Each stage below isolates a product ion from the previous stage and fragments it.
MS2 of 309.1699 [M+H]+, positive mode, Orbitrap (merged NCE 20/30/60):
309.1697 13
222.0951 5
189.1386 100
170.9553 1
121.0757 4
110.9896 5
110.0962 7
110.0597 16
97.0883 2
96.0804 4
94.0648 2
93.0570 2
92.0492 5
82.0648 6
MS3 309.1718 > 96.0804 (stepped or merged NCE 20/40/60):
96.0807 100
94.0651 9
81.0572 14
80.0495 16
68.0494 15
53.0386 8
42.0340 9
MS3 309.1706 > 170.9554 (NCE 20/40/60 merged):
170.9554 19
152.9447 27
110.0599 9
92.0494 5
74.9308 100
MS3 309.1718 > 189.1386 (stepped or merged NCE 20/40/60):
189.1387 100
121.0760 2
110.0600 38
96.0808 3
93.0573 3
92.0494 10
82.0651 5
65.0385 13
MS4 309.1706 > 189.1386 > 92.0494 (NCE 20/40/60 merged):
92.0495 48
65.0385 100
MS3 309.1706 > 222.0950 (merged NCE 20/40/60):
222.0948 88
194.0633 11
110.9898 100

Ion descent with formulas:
C18H21N4O+ -(C12H11N3O)-> C6H10N+
C18H21N4O+ -(C6H4N2O)-> C12H17N2+ -(C6H11N)-> C6H6N+
Best-fit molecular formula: C18H20N4O
Report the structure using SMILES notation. N#Cc1ccnc(OCC2CCN(Cc3cccnc3)CC2)c1
